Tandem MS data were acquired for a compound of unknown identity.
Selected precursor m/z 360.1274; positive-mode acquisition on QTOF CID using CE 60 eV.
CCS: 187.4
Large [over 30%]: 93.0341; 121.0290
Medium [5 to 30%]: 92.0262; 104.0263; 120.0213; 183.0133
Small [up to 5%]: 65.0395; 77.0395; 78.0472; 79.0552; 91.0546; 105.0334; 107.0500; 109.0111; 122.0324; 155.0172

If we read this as [M+H]+, the neutral should be 360.1274 - 1.0073 = 359.1201 Da.
Formula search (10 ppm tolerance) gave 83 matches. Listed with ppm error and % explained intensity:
C12H21N7O2S2 +0.9 ppm, 100%
C19H21NO4S +2.8 ppm, 98%
C11H17N7O7 +3.3 ppm, 100%
Tie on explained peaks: C19H21NO4S vs C11H17N7O7. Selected C19H21NO4S at +2.8 ppm, RDBE 10.
Interpretation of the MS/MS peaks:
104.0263 C7H4O+, loss of C12H18NO3S
93.0341 C6H5O+, loss of C13H17NO3S
92.0262 C6H4O+, loss of C13H18NO3S
91.0546 C7H7+, loss of C12H15NO4S; benzyl/tropylium
78.0472 C6H6+, loss of C13H16NO4S
77.0395 C6H5+, loss of C13H17NO4S; phenyl
65.0395 C5H5+, loss of C14H17NO4S
Rough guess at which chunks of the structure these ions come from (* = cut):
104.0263 *C(=O)c1ccc(*)cc1
78.0472 *c1ccc(*)cc1
77.0395 *c1ccc(*)cc1
Formula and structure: C19H21NO4S; COc1ccc2c(c1)CCN(C(=O)c1ccc(S(C)(=O)=O)cc1)CC2
